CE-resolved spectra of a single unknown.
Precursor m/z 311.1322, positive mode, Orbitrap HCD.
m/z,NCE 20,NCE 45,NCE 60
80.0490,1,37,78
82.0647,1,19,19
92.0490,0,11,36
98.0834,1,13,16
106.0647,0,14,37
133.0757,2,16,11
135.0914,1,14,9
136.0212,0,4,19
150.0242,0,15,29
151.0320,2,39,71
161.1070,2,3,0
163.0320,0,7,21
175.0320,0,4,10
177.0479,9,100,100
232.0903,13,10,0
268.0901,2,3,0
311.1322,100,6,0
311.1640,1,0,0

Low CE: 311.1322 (C17H19N4S+) most intense. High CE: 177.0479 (C9H9N2S+) most intense.
Adduct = [M+H]+
Fragments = 232.0903 C12H14N3S+, 177.0479 C9H9N2S+, 163.0320 C8H7N2S+, 151.0320 C7H7N2S+, 150.0242 C7H6N2S+, 136.0212 C7H6NS+, 135.0914 C8H11N2+, 133.0757 C8H9N2+
Formula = C17H18N4S
Smiles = c1ccc2c(N3CCN(Cc4ccncc4)CC3)nsc2c1
